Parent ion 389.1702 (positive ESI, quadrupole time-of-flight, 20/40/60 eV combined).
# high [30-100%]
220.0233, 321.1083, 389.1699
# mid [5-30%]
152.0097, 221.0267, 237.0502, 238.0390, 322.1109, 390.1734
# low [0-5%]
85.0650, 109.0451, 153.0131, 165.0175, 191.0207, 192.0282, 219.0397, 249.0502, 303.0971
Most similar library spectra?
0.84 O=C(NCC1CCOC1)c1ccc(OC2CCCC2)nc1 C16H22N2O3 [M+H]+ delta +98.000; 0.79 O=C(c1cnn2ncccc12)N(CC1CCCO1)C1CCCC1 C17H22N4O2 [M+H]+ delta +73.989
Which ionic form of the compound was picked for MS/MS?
[M+H]+
Anyone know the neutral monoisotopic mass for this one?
388.1621
Which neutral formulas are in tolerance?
C14H25N6O5P (+1.3 ppm), C15H24F4N2O5 (+2.0 ppm), C21H25FN2O2S (+2.2 ppm), C19H27F2O4P (+3.7 ppm), C15H27F3N2O4S (-3.7 ppm); 112 CHNOPSFCl formulas within 10 ppm
Anyone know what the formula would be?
C21H25FN2O2S
Annotate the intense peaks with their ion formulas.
321.1083 C16H18FN2O2S+, 237.0502 C11H10FN2OS+, 220.0233 C11H7FNOS+, 109.0451 C7H6F+, 85.0650 C5H9O+
Anything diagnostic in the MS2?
109.0451 = fluorobenzyl
Functional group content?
amide; benzene ring; thiazole; aryl fluoride
Candidate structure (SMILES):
O=C(c1csc(Cc2cccc(F)c2)n1)N(CC1CCCO1)C1CCCC1
